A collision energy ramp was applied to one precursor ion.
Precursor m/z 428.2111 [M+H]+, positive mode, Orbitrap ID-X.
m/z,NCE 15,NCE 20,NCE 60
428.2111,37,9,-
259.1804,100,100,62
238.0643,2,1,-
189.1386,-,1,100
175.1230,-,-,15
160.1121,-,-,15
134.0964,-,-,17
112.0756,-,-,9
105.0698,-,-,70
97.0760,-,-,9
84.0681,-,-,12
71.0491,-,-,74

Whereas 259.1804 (C16H23N2O+) is the most intense fragment under gentle conditions, 189.1386 (C12H17N2+) prevails under harsh ones.
MS2 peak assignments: 259.1804 C16H23N2O+; 189.1386 C12H17N2+; 175.1230 C11H15N2+; 160.1121 C11H14N+; 134.0964 C9H12N+; 105.0698 C8H9+; 84.0681 C4H8N2+; 71.0491 C4H7O+. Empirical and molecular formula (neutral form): C22H29N5O2S. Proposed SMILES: CC(=O)Nc1ccc(SCCCC(=O)N2CCN(CCc3ccccc3)CC2)nn1.
